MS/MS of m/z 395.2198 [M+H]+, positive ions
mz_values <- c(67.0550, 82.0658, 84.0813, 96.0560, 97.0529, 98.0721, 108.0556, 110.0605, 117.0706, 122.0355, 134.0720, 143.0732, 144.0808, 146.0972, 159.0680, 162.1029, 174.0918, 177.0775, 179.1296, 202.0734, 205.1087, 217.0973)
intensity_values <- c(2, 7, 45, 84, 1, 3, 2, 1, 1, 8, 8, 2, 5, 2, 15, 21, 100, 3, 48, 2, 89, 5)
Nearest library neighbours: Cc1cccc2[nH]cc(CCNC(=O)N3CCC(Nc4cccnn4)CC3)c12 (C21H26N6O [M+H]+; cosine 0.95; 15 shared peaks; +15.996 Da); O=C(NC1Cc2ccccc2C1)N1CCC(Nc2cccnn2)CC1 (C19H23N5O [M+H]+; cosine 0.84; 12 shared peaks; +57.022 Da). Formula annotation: C21H26N6O2. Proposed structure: c1[nH]c2cccc(OC)c2c1CCNC(=O)N1CCC(Nc2cccnn2)CC1. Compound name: N-[2-(4-methoxy-1H-indol-3-yl)ethyl]-4-[(pyridazin-3-yl)amino]piperidine-1-carboxamide. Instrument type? Bruker timsTOF Pro 2. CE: 40 eV. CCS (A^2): 183.6.
